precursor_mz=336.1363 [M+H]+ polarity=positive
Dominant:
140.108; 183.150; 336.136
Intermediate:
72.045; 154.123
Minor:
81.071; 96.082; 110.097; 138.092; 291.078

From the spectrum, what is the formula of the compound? C14H20F3N3OS
Identify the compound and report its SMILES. n1cc(C(F)(F)F)sc1CN1CCC(CC(=O)N(C)C)CC1
Instrument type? Bruker timsTOF Pro 2
Which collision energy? 20/40/60 eV combined
CCS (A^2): 173.1
